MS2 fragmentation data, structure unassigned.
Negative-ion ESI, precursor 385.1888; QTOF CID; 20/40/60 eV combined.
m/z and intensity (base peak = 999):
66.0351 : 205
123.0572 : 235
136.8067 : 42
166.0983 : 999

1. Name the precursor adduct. [M+HCOO]-
2. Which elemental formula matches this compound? C19H24N4O2
3. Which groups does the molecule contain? urea; benzene ring; morpholine; pyrazole
4. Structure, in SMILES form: Cn1nccc1C1CN(C(=O)NCC2CC2c2ccccc2)CCO1
